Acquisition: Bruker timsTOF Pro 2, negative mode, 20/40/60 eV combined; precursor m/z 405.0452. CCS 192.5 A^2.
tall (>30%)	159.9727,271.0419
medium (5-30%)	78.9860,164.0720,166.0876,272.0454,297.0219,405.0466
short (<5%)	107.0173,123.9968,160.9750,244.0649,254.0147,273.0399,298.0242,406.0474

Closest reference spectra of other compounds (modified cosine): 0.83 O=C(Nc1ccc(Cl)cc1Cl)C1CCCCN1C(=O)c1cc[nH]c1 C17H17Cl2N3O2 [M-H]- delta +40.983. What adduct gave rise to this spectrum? [M-H]-. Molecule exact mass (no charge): 406.0521. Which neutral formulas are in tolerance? C16H20Cl2N2O4S (+1.0 ppm), C10H20FN4O6PS2 (-5.2 ppm), C11H7F5N10S (+7.1 ppm); 275 CHNOPSFCl formulas within 10 ppm. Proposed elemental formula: C16H20Cl2N2O4S. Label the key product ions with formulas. 271.0419 C12H13Cl2N2O-; 244.0649 C10H14NO4S-; 166.0876 C9H12NO2-; 164.0720 C9H10NO2-; 159.9727 C6H4Cl2N-; 107.0173 C3H7O2S-; 78.9860 CH3O2S-. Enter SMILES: CC(C(=O)N1CCCCC1C(=O)Nc1ccc(Cl)c(Cl)c1)S(C)(=O)=O.
